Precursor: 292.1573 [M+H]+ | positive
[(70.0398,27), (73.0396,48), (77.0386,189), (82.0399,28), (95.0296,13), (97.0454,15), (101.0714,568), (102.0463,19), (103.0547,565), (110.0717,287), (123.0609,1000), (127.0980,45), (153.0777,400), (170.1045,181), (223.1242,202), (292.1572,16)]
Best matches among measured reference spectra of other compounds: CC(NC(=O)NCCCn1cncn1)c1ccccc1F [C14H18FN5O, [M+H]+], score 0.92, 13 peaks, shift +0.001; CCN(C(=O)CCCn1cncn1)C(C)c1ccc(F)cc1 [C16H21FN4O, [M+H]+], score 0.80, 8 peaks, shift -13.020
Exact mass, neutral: 291.1495
Formulas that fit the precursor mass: C13H25NO4S (-1.4 ppm), C14H18FN5O (+1.7 ppm), C13H22FNO5 (+6.3 ppm); 16 CHNOPSFCl formulas within 10 ppm
Identify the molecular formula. C14H18FN5O
Fragment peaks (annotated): 153.0777 C6H9N4O+, 123.0609 C8H8F+, 110.0717 C5H8N3+, 103.0547 C8H7+, 101.0714 C4H9N2O+
Compound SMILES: CC(NC(=O)NCCCn1cncn1)c1ccc(F)cc1
Which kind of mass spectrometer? Bruker timsTOF Pro 2
Collision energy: stepped 20/40/60 eV
Collision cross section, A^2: 164.7
